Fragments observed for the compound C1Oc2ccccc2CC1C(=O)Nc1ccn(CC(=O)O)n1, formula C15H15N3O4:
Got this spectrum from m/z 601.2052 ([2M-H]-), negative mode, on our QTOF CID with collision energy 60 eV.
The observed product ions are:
133.062 14
133.067 57 C9H9O-
146.060 8 C9H8NO-
176.071 100 C10H10NO2-
